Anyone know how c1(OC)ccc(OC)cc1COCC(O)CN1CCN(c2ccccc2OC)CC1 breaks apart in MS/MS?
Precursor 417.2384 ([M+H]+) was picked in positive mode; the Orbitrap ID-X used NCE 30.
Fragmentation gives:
121.065:22[C8H9O+] 123.080:29[C8H11O+] 139.075:21[C8H11O2+] 151.075:999[C9H11O2+] 154.086:53[C8H12NO2+] 159.104:34[C11H13N+] 190.110:41[C11H14N2O+] 265.155:86[C14H21N2O3+] 335.176:22[C21H23N2O2+] 417.239:53[C23H33N2O5+]
